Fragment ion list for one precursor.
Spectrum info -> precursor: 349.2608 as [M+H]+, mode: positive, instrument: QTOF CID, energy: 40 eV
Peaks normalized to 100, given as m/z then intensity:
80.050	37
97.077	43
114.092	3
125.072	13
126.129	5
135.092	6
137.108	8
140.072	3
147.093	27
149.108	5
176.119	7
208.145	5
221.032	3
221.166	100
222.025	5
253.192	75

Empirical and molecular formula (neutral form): C19H32N4O2. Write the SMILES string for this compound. COC1CC(c2nc(C)c(C)[nH]2)N(CC(=O)NCC2CCCCC2)C1. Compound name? N-(cyclohexylmethyl)-2-[(2S,4R)-2-(4,5-dimethyl-1H-imidazol-2-yl)-4-methoxypyrrolidin-1-yl]acetamide.
